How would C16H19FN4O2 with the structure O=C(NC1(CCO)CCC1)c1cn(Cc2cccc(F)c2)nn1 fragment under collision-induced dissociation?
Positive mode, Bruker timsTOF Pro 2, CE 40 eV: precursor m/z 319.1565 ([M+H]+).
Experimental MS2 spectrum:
30-100%:
109.0453 [C7H6F+]
5-30%:
81.0699 [C6H9+], 79.0542 [C6H7+], 204.0575 [C10H7FN3O+], 148.0561
0-5%:
176.0515, 121.0455
Ion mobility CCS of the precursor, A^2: 179.6
